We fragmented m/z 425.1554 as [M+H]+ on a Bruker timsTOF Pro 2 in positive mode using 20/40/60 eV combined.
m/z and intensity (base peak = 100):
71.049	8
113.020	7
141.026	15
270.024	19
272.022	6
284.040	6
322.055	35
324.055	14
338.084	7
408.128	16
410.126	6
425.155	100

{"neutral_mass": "424.1478", "precursor_ion": "C20H24ClF2N4O2+", "fragments": "408.128 C20H21ClF2N3O2+, 322.055 C15H11ClF2N3O+, 270.024 C11H7ClF2N3O+, 113.020 C6H3F2+, 71.049 C4H7O+", "formula": "C20H23ClF2N4O2", "groups": "primary amine, aniline nitrogen, benzene ring, piperidine, aryl fluoride, aryl chloride", "smiles": "C1CCOC(C2CCN(c3cnn(-c4ccc(F)cc4F)c(=O)c3Cl)CC2)C1N"}
